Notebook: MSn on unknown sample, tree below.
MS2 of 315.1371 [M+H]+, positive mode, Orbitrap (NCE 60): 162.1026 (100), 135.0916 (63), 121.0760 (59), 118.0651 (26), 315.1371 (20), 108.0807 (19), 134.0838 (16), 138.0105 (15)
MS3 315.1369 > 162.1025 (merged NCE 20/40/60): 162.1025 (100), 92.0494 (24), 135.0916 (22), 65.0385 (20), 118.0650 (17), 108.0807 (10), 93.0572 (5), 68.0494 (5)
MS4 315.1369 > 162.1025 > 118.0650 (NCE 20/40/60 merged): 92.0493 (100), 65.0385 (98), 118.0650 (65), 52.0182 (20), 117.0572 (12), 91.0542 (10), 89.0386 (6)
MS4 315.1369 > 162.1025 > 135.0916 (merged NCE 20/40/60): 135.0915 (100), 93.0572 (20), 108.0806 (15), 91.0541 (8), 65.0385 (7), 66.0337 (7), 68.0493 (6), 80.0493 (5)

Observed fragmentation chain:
C17H20ClN4+ -(C8H8ClN)-> C9H12N3+ -(CH4N2)-> C8H8N+
C17H20ClN4+ -(C8H8ClN)-> C9H12N3+ -(CHN)-> C8H11N2+
FORMULA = C17H19ClN4
SMILES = Clc1ccccc1N1CCN(c2cc(C3CC3)ncn2)CC1
